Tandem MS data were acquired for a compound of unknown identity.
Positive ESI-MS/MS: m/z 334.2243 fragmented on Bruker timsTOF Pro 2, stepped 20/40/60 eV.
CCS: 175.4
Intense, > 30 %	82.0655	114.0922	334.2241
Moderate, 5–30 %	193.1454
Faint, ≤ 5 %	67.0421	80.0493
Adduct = [M+H]+
Formula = C17H27N5O2
Smiles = COC1CC(C(=O)N2CCC(N(C)c3cccnn3)CC2)N(C)C1
